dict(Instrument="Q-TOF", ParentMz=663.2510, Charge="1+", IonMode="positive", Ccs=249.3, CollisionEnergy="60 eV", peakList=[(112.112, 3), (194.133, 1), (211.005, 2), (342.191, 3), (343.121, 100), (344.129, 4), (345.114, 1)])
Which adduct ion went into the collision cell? [2M+Na]+. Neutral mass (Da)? 320.1307. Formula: C15H20N4O2S. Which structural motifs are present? amide, pyrazole, thiazole. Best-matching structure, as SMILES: CCn1cc(C2OCCC2C(=O)N(C)Cc2nccs2)cn1. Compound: (2S,3S)-2-(1-ethyl-1H-pyrazol-4-yl)-N-methyl-N-[(1,3-thiazol-2-yl)methyl]oxolane-3-carboxamide.
